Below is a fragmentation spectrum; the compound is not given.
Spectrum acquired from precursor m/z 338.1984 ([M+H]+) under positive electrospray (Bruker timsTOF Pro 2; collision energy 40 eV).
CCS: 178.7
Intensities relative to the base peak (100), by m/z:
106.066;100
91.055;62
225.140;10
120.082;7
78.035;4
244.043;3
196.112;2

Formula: C19H23N5O
Smiles: CC(c1ccccn1)N(Cc1ccccc1)Cc1nc(N(C)C)no1
